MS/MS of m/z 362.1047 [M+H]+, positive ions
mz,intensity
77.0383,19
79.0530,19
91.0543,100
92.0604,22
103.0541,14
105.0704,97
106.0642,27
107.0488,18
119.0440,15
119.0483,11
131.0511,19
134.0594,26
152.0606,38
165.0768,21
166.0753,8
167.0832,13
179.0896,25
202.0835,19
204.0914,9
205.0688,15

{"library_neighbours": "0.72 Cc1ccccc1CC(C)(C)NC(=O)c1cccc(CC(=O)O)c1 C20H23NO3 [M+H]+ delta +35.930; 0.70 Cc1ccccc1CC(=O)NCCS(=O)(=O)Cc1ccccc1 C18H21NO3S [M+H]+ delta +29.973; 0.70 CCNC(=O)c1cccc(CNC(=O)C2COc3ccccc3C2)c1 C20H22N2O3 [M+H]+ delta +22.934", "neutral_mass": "361.0984", "candidate_formulas": "C15H17F2NO7 (+0.3 ppm), C18H19NO5S (-2.7 ppm), C14H21ClN3O4P (+4.4 ppm), C11H19ClF3N5OS (+6.5 ppm); 98 CHNOPSFCl formulas within 10 ppm", "formula": "C18H19NO5S", "fragments": "106.0642 C7H8N+, 105.0704 C8H9+, 91.0543 C7H7+", "groups": "carboxylic acid, methoxy, aniline nitrogen, sulfonamide, benzene ring", "smiles": "COc1cccc(CS(=O)(=O)N2CCC(C(=O)O)c3ccccc32)c1", "name": "1-[(3-methoxyphenyl)methanesulfonyl]-1,2,3,4-tetrahydroquinoline-4-carboxylic acid", "instrument": "Bruker timsTOF Pro 2", "collision_energy": "60 eV", "ccs": "182.8"}
